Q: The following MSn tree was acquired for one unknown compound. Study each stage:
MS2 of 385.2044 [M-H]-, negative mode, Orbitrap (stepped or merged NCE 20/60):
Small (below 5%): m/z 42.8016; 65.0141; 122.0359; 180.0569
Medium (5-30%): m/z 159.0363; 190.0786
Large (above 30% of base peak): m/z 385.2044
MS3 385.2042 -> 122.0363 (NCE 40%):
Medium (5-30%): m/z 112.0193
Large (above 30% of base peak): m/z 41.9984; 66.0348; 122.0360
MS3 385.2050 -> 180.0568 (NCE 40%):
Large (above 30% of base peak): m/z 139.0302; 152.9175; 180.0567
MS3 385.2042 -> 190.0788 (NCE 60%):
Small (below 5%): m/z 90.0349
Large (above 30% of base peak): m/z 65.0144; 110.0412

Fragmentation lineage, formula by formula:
C21H26FN4O2- -(C16H22FNO)-> C5H4N3O-
C21H26FN4O2- -(C10H20FNO2)-> C11H6N3-
C21H26FN4O2- -(C11H17NO2)-> C10H9FN3-
formula	C21H27FN4O2
smiles	C1CCC(NCC(=O)Nc2cc(C)nn2-c2ccc(F)cc2)C12CCOCC2
